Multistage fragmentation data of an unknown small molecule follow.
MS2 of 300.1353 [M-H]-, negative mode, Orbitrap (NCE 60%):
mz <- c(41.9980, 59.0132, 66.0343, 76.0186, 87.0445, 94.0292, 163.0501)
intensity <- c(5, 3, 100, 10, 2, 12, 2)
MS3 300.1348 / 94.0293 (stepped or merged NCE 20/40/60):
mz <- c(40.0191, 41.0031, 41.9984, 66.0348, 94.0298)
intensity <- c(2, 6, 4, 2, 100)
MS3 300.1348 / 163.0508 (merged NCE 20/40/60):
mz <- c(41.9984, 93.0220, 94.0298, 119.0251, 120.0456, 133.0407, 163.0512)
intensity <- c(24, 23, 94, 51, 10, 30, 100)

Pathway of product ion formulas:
C16H18N3O3-, minus C11H14N2O2 gives C5H4NO-
C16H18N3O3-, minus C8H11NO gives C8H7N2O2-
- So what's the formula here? C16H19N3O3
- Structure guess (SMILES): O=C(NCCn1cccc1)c1ccc(OC2CCOC2)nc1
